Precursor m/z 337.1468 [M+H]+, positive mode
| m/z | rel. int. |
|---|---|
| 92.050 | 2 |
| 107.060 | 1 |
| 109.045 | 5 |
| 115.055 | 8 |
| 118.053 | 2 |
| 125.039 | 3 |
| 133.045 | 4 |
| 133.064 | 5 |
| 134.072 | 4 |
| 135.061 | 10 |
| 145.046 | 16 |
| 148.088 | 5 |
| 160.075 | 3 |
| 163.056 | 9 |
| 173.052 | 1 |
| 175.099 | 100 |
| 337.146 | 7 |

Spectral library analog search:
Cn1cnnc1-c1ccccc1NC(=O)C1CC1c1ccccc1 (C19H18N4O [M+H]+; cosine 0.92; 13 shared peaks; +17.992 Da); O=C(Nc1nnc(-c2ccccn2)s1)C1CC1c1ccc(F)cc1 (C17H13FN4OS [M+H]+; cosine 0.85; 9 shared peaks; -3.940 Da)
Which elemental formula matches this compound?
C19H17FN4O
Exercise: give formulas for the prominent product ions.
163.056 C10H8FO+; 145.046 C10H6F+; 135.061 C9H8F+; 115.055 C9H7+; 109.045 C7H6F+
Substructure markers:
109.045 = fluorobenzyl
Hydrogen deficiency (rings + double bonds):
13
Which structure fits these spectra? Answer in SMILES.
Cn1cnnc1-c1ccccc1NC(=O)C1CC1c1cccc(F)c1
Which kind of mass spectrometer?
Bruker timsTOF Pro 2
Energy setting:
20/40/60 eV combined
CCS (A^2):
183.8
